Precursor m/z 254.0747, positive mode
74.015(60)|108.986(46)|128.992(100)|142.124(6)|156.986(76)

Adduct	[M+H-NH3]+
Formula	C13H16ClFN2O
Precursor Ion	C13H14ClFNO+
Fragments	156.986 C7H3ClFO+, 128.992 C6H3ClF+, 74.015 C6H2+
Smiles	CC1C(N)CCCN1C(=O)c1ccc(Cl)cc1F
Instrument	Bruker timsTOF Pro 2
Collision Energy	60 eV
Ccs	150.4
